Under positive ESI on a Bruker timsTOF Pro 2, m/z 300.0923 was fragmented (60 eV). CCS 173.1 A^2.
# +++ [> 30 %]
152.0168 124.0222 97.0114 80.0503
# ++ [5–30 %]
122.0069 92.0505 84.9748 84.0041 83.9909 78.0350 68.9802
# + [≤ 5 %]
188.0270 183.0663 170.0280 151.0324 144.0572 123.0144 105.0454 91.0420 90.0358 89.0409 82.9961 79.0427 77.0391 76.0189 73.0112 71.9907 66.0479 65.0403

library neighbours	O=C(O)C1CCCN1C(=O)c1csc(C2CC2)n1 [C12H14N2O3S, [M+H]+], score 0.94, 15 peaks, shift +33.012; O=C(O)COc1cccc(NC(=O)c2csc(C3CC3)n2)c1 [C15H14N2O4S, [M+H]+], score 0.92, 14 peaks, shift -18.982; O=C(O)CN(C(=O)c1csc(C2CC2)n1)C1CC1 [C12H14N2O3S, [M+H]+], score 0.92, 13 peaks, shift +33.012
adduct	[M+H]+
formula	C14H13N5OS
fragments	152.0168 C7H6NOS+; 124.0222 C6H6NS+; 123.0144 C6H5NS+; 122.0069 C6H4NS+; 92.0505 C6H6N+; 91.0420 C6H5N+; 83.9909 C3H2NS+; 68.9802 C3HS+
smiles	N#Cc1c(C2CC2)n[nH]c1NC(=O)c1csc(C2CC2)n1
